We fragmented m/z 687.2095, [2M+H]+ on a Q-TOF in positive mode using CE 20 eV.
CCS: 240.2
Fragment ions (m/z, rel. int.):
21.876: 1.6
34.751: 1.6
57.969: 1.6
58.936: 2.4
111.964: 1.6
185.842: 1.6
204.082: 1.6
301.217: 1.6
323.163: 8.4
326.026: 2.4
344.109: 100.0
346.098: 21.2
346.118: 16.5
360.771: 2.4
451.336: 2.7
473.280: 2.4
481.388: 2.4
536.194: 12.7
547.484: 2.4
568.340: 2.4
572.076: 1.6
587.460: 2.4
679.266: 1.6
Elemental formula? C16H22ClNO3S. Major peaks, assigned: 344.109 C16H23ClNO3S+. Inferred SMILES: CC1CCCCC1N(C)C(=O)CS(=O)(=O)c1ccccc1Cl.
